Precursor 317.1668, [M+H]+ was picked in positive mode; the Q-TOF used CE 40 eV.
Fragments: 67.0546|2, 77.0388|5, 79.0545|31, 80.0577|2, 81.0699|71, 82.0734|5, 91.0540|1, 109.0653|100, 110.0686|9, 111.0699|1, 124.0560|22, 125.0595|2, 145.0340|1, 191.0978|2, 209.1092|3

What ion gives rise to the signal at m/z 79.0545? C6H7+. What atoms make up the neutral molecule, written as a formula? C18H21FN2O2. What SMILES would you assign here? CN(C(=O)C1C2CCCC21)C1CCN(c2ccccc2F)C1=O.
